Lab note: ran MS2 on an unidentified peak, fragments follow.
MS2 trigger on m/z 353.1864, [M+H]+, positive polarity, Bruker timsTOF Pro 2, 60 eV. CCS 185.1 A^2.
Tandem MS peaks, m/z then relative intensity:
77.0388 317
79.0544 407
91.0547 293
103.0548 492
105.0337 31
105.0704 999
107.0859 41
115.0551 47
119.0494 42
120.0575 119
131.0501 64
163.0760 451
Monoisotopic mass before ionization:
352.1787
Neutral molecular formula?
C21H24N2O3
From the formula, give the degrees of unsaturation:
11
Chemical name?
1-(4-methoxy-3,5-dimethylbenzoyl)-7-phenyl-1,4-diazepan-5-one
Candidate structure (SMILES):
COc1c(C)cc(C(=O)N2CCNC(=O)CC2c2ccccc2)cc1C
